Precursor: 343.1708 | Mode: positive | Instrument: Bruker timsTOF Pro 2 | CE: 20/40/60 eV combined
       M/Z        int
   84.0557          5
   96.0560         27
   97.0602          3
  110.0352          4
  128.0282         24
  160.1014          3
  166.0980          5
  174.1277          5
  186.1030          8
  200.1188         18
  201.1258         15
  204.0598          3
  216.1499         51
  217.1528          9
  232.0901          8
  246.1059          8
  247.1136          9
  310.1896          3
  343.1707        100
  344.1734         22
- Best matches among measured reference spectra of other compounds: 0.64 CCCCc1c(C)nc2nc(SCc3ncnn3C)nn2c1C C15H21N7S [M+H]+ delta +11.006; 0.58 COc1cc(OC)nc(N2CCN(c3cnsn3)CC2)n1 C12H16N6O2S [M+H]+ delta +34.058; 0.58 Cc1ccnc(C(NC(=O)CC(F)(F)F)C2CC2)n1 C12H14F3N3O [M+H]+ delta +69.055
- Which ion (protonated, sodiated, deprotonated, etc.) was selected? [M+H]+
- MolecularFormula: C17H22N6S
- Precursor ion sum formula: C17H23N6S+
- What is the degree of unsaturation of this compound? 10
- Contained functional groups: thioether, benzene ring
- Translate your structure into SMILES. Cn1ncnc1CSc1nnc(-c2ccc(C(C)(C)C)cc2)n1C
- Identity: 3-(4-tert-butylphenyl)-4-methyl-5-{[(1-methyl-1H-1,2,4-triazol-5-yl)methyl]sulfanyl}-4H-1,2,4-triazole
